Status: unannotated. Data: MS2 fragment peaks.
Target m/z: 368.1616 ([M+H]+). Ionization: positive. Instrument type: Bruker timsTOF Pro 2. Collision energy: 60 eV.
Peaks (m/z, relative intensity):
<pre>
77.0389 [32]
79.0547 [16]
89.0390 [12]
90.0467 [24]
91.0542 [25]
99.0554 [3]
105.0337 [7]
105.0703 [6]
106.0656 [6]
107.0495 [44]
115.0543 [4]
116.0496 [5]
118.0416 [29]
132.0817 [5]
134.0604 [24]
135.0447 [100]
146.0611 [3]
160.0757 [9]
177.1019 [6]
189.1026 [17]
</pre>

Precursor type [M+H]+; M(neutral) = 368.1616 - 1.0073 = 367.1543 Da.
10 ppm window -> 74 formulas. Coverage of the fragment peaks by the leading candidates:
C17H22FN3O5 -0.1 ppm, 100%
C13H21N9O2S +1.2 ppm, 100%
C20H21N3O4 +3.0 ppm, 100%
Candidate C20H21N3O4 preferred (+3.0 ppm, RDBE 12); candidates such as C17H22FN3O5 achieve the same coverage only with more heteroatom kinds.
Reading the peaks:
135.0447 C8H7O2+, loss of C12H15N3O2
107.0495 C7H7O+, loss of C13H15N3O3
91.0542 C7H7+, loss of C13H15N3O4; benzyl/tropylium
90.0467 C7H6+, loss of C13H16N3O4
77.0389 C6H5+, loss of C14H17N3O4; phenyl
Substructure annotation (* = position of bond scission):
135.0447 *C(=O)c1cc(C)ccc1O
107.0495 *c1cc(C)ccc1O
77.0389 *c1ccc(*)cc1
Output: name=2-hydroxy-5-methyl-N-{[4-(3-oxopiperazine-1-carbonyl)phenyl]methyl}benzamide; formula=C20H21N3O4; smiles=Cc1ccc(O)c(C(=O)NCc2ccc(C(=O)N3CCNC(=O)C3)cc2)c1
